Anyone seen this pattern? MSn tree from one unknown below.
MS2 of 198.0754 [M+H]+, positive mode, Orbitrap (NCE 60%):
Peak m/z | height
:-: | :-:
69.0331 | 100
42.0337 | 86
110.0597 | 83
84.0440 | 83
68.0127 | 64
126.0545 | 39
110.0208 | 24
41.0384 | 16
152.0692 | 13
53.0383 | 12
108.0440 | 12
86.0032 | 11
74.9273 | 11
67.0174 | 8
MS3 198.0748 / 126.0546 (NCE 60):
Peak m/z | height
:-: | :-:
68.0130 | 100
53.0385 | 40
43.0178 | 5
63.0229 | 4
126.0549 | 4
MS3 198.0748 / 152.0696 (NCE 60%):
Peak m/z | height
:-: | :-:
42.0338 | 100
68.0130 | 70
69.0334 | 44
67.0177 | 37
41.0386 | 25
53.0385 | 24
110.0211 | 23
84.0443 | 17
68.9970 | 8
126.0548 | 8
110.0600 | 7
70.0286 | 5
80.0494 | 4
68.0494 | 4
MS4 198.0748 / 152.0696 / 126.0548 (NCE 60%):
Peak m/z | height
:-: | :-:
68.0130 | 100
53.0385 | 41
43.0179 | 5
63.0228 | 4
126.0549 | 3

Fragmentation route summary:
C9H12NO4+, minus C3H4O2 gives C6H8NO2+
C9H12NO4+, minus CH2O2 gives C8H10NO2+, minus C2H2 gives C6H8NO2+
1. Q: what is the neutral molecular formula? C9H11NO4
2. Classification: Organic acids and derivatives / Carboxylic acids and derivatives
3. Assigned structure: c1(C)cc(O)cc(=O)n1C(C)C(=O)O
4. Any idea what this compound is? 2-(4-hydroxy-6-methyl-2-oxopyridin-1(2H)-yl)propanoic acid
